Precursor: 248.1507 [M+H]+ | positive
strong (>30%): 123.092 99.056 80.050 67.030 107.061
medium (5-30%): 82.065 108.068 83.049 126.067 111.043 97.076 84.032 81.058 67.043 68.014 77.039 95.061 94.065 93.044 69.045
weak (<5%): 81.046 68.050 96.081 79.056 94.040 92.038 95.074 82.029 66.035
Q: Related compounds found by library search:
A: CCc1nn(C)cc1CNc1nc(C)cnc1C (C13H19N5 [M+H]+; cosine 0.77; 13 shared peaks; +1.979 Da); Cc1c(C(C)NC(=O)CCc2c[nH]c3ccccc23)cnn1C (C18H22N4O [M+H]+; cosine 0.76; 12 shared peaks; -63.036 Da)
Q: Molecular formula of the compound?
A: C12H17N5O
Q: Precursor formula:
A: C12H18N5O+
Q: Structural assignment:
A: COc1cc(NC(C)c2cn(C)nc2C)ncn1
Q: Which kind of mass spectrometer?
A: Bruker timsTOF Pro 2
Q: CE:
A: 60 eV
Q: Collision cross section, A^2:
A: 156.4
